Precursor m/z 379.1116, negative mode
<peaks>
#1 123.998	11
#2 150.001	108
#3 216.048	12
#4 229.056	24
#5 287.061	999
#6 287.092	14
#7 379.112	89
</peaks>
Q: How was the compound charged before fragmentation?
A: [M-H]-
Q: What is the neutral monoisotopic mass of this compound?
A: 380.1195
Q: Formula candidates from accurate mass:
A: C13H21F5N2O3S (-1.1 ppm), C21H20N2O3S (-1.5 ppm), C10H25N2O11P (-1.9 ppm); 70 CHNOPSFCl formulas within 5 ppm
Q: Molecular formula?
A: C21H20N2O3S
Q: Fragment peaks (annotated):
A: 150.001 C7H4NOS-
Q: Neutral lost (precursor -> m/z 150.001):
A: C14H15NO2
Q: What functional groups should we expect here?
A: amide, methoxy, thioether, benzene ring, pyridine
Q: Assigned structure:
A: COc1ccc(OCC(=O)Nc2ccc(SCc3cccnc3)cc2)cc1
Q: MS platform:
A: Orbitrap ID-X
Q: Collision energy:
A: NCE 20
